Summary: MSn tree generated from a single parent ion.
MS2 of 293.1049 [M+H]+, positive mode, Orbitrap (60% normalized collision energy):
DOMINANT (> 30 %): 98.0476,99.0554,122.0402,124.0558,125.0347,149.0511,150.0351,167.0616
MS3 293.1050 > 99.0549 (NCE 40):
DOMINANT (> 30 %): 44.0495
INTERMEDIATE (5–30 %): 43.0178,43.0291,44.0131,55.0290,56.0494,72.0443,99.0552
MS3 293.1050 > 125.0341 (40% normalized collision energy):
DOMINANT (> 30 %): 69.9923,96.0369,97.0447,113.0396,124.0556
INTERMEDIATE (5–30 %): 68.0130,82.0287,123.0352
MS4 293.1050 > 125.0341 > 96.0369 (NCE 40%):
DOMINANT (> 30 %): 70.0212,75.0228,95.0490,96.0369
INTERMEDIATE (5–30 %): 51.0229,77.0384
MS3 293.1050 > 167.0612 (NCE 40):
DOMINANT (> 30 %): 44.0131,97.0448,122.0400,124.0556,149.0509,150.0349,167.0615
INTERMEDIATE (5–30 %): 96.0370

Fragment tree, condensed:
C13H14FN4O3+ -(C9H7FN2O2)-> C4H7N2O+
C13H14FN4O3+ -(C8H9FN2O)-> C5H5N2O2+
C13H14FN4O3+ -(C5H6N2O2)-> C8H8FN2O+
Q: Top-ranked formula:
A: C13H13FN4O3
Q: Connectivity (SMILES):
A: NC(=O)c1cc(NCC(=O)Nc2cc(C)on2)ccc1F
